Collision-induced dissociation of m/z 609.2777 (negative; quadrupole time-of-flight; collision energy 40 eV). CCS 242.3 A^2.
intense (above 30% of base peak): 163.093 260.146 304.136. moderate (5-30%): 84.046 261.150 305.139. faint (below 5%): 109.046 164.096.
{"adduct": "[2M-H]-", "neutral_mass": "305.1427", "formula": "C17H20FNO3", "fragments": "260.146 C16H19FNO-; 163.093 C11H12F-; 109.046 C7H6F-; 84.046 C4H6NO-", "smiles": "O=C(O)C1(C(=O)N2CCC(Cc3cccc(F)c3)CC2)CC1", "name": "1-{4-[(3-fluorophenyl)methyl]piperidine-1-carbonyl}cyclopropane-1-carboxylic acid"}
